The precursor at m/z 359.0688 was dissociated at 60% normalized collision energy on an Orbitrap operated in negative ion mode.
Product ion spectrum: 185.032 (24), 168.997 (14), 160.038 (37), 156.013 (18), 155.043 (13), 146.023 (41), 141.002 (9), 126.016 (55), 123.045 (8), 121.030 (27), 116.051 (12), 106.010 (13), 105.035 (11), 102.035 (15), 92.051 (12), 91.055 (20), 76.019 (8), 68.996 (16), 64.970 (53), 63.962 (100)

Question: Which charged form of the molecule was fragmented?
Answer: [M-H]-
Question: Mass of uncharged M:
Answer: 360.0755
Question: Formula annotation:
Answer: C15H15F3N2O3S
Question: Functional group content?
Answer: methoxy, sulfonamide, benzene ring, pyridine, trifluoromethyl
Question: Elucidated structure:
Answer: COCc1ccccc1S(=O)(=O)NCc1cccc(C(F)(F)F)n1
